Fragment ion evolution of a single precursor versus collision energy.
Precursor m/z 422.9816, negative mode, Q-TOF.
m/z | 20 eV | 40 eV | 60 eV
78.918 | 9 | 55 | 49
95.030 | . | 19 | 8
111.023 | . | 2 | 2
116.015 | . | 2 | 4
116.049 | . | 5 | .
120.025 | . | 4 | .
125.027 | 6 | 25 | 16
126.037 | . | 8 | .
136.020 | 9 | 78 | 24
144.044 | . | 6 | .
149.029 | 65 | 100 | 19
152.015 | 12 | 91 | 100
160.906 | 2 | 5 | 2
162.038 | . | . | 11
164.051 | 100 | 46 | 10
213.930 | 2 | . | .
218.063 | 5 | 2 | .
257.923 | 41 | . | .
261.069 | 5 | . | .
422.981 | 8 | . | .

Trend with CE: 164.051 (C9H7FNO-) dominant early, 152.015 (C7H3FNO2-) dominant late.
Ionization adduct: [M-H]-. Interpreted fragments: 257.923 C8H5BrNO2S-; 164.051 C9H7FNO-; 152.015 C7H3FNO2-; 136.020 C7H3FNO-; 95.030 C6H4F-; 78.918 Br-. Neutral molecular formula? C17H14BrFN2O3S. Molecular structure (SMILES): C(C)(NC(=O)c1ccc(Br)s1)C(=O)Nc1ccc(F)cc1OCC#C. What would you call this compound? 2-[(5-bromothiophen-2-yl)formamido]-N-[4-fluoro-2-(prop-2-yn-1-yloxy)phenyl]propanamide.
